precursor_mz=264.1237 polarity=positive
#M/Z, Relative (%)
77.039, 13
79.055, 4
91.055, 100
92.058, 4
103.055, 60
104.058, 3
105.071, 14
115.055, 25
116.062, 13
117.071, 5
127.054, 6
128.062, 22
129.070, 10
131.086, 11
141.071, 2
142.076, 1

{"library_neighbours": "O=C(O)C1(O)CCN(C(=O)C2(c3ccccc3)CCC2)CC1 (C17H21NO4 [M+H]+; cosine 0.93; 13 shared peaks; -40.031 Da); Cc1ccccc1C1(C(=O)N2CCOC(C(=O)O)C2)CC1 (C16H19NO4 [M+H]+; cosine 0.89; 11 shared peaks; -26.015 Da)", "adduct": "[M+H]+", "formula": "C14H17NO4", "fragments": "131.086 C10H11+, 128.062 C10H8+, 116.062 C9H8+, 115.055 C9H7+, 105.071 C8H9+, 103.055 C8H7+, 91.055 C7H7+, 77.039 C6H5+", "diagnostic_ions": "77.039 = phenyl", "name": "2-[(4-phenyloxan-4-yl)formamido]acetic acid", "smiles": "O=C(O)CNC(=O)C1(c2ccccc2)CCOCC1", "instrument": "Bruker timsTOF Pro 2", "collision_energy": "60 eV", "ccs": "154.0"}
